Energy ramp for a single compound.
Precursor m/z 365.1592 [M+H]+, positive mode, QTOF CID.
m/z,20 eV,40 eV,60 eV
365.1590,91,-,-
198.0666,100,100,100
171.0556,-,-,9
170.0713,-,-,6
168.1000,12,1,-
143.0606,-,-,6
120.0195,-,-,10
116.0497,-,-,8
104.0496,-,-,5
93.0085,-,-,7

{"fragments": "198.0666 C11H8N3O+, 168.1000 C7H13F3N+, 120.0195 C5H2N3O+", "formula": "C18H19F3N4O", "smiles": "CC1(C)C(C(F)(F)F)CCN1C(=O)Nc1cnc(-c2ccccc2)nc1", "name": "2,2-dimethyl-N-(2-phenylpyrimidin-5-yl)-3-(trifluoromethyl)pyrrolidine-1-carboxamide"}
